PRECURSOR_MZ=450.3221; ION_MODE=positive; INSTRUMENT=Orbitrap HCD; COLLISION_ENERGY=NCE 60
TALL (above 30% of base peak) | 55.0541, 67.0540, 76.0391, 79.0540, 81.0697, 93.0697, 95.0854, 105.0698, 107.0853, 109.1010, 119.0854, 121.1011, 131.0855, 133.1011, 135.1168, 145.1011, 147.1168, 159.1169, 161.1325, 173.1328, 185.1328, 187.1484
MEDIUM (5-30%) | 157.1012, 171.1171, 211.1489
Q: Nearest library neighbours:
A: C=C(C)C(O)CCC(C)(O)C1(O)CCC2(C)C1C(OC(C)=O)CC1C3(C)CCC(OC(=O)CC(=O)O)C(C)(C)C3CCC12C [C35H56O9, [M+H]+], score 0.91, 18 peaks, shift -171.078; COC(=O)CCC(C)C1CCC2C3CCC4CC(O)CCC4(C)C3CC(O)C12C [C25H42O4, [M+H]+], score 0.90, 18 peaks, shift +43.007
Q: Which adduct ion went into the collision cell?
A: [M+H]+
Q: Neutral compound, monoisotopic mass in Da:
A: 449.3141
Q: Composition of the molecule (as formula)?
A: C26H43NO5
Q: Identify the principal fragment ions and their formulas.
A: 133.1011 C10H13+; 107.0853 C8H11+; 95.0854 C7H11+; 81.0697 C6H9+; 76.0391 C2H6NO2+
Q: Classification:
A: Steroids and steroid derivatives / Bile acids, alcohols and derivatives
Q: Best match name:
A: Glycodeoxycholic acid
Q: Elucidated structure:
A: CC(CCC(=O)NCC(=O)O)C1CCC2C3CCC4CC(O)CCC4(C)C3CC(O)C12C
Q: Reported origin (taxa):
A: Streptomyces nigra, Caenorhabditis elegans
